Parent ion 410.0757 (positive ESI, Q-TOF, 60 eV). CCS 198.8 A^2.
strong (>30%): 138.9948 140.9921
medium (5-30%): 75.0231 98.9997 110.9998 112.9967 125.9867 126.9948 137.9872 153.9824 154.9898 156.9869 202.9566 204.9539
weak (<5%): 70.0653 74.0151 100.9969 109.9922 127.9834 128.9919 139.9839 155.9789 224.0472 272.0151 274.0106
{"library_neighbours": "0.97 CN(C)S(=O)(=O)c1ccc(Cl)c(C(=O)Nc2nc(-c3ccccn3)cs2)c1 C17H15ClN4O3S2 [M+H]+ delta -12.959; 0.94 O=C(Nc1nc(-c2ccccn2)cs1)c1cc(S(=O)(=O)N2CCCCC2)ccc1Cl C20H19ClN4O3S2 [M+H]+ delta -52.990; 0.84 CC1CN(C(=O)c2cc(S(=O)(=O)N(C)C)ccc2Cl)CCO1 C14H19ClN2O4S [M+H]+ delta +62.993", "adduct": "[M+H]+", "formula": "C15H18ClF2N3O4S", "fragments": "202.9566 C7H4ClO3S+, 110.9998 C6H4Cl+, 75.0231 C6H3+", "smiles": "C(=O)(CNC(=O)c1cc(S(=O)(=O)N2CCCC2)ccc1Cl)NCC(F)F"}
